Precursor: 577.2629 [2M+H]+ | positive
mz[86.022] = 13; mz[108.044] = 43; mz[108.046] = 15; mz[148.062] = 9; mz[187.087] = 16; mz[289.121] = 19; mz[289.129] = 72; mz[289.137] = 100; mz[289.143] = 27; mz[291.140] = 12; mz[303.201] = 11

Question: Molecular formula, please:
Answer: C16H17FN2O2
Question: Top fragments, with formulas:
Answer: 108.044 C6H6NO+, 86.022 C3H4NO2+
Question: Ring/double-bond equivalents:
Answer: 9
Question: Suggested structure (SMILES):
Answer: O=C(c1cc[nH]c1C)N1CC(O)CC1c1ccc(F)cc1
Question: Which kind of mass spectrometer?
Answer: Bruker timsTOF Pro 2
Question: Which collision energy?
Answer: 20/40/60 eV combined
